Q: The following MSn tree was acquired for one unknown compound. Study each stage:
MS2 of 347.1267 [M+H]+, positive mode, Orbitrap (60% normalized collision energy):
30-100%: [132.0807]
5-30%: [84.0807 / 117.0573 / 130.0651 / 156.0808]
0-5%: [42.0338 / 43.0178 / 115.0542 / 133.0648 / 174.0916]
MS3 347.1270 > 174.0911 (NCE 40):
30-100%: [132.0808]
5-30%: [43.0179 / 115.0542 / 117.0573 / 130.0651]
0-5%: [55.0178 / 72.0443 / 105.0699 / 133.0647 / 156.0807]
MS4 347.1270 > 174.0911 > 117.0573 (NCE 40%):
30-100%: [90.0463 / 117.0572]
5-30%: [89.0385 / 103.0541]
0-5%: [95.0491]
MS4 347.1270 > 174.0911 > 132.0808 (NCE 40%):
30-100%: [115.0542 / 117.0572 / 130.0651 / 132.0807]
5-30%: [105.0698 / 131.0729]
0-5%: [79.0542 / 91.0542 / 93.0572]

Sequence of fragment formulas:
C17H20ClN4O2+ -(C6H8ClN3O)-> C11H12NO+ -(C3H5O)-> C8H7N+
C17H20ClN4O2+ -(C6H8ClN3O)-> C11H12NO+ -(C2H2O)-> C9H10N+
1. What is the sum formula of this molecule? C17H19ClN4O2
2. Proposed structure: CC(=O)N1CCC(NC(=O)CCn2cc(Cl)cn2)c2ccccc21
